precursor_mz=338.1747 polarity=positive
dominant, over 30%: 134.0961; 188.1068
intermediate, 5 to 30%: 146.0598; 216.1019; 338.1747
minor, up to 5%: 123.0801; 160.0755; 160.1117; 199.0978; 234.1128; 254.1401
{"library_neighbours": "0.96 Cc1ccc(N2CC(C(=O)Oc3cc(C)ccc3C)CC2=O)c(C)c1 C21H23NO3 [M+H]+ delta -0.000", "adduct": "[M+H]+", "candidate_formulas": "C19H25F2NS (-0.5 ppm), C13H27N3O5S (+0.8 ppm), C21H23NO3 (-1.1 ppm), C18H24FNO4 (-4.5 ppm); 20 CHNOPSFCl formulas within 5 ppm", "formula": "C21H23NO3", "fragments": "216.1019 C13H14NO2+, 188.1068 C12H14NO+, 146.0598 C9H8NO+, 134.0961 C9H12N+, 123.0801 C8H11O+", "rdbe": "11", "smiles": "Cc1ccc(OC(=O)C2CC(=O)N(c3ccc(C)c(C)c3)C2)cc1C", "instrument": "Orbitrap ID-X", "collision_energy": "NCE 30%"}
